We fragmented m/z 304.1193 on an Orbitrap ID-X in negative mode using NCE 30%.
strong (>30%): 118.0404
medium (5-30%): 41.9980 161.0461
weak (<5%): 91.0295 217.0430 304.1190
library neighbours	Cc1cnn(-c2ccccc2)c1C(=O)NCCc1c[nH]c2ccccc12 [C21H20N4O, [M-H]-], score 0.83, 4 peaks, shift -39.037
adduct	[M-H]-
neutral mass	305.1277
formula	C17H15N5O
diagnostic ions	41.9980 = cyanate
smiles	C(CNC(=O)c1ccc2nccn2n1)c1c[nH]c2ccccc12
